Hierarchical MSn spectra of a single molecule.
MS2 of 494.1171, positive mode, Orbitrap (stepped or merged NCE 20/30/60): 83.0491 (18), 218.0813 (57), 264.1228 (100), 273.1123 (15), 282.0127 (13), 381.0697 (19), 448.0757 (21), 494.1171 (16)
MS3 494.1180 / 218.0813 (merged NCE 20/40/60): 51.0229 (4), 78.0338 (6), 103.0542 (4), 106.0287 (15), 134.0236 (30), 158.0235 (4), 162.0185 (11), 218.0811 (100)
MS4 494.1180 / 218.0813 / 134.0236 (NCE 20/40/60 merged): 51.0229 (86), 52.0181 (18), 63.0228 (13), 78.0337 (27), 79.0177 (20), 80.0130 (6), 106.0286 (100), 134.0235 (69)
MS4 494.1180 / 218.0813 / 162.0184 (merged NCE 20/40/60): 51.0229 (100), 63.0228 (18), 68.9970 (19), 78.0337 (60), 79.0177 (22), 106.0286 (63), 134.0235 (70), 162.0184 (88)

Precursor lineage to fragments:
C23H29BrNO6+, minus C11H17BrO3 gives C12H12NO3+, minus C5H8O gives C7H4NO2+
C23H29BrNO6+, minus C11H17BrO3 gives C12H12NO3+, minus C4H8 gives C8H4NO3+
Adduct	[M+H]+
Formula	C23H28BrNO6
Smiles	c1(OC)c(Br)cc(C2C(C(=O)OCC)=C(N)OC3=C2C(=O)CC(C)(C)C3)cc1OCC
